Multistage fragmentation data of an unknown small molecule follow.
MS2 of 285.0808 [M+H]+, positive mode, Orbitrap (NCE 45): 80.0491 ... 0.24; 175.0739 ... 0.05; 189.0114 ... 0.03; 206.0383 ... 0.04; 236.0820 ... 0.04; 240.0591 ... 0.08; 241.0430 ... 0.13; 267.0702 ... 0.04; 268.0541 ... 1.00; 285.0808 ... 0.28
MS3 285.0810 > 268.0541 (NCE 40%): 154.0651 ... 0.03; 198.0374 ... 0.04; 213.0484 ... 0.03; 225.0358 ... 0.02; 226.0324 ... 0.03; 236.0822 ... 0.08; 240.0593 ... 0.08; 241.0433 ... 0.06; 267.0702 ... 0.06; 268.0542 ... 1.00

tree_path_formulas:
C14H13N4OS+ -(H3N)-> C14H10N3OS+
{"formula": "C14H12N4OS", "smiles": "Cc1ccc2[nH]c(N)nc(=O)c2c1Sc1ccncc1", "name": "Nolatrexed"}
